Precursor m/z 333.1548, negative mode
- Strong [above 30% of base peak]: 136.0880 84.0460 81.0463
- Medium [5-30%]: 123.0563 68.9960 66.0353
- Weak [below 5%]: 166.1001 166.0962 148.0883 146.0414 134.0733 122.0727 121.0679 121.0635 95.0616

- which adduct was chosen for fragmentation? [M-H]-
- Assigned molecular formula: C14H21F3N4O2
- Can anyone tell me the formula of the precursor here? C14H20F3N4O2-
- Anyone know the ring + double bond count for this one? 5
- Give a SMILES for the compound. CC(C)C(NC(=O)N1CCOC(c2ccnn2C)C1)C(F)(F)F
- MS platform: Bruker timsTOF Pro 2
- CE: 40 eV
- Collision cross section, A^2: 171.0
